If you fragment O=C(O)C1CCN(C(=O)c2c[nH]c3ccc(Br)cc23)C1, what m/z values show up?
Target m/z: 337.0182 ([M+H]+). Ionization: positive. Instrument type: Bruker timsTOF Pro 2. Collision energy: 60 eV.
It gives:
strong (>30%): 115.0419 [C8H5N+] 143.0367 [C9H5NO+] 193.9602 [C8H5BrN+] 221.9550 [C9H5BrNO+]
medium (5-30%): 98.0604 [C5H8NO+] 114.0343 [C8H4N+] 166.9495
weak (<5%): 88.0308
Ion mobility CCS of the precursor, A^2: 169.7
